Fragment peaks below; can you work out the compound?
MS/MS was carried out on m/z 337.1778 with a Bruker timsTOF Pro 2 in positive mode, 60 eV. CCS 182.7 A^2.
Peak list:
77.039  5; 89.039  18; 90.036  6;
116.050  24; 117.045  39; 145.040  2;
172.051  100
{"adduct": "[M+H]+", "formula": "C18H20N6O", "groups": "amide, benzene ring, piperidine, pyrazole", "smiles": "Cc1cnn(C2CCCN(C(=O)c3cnn(-c4ccccc4)n3)C2)c1"}
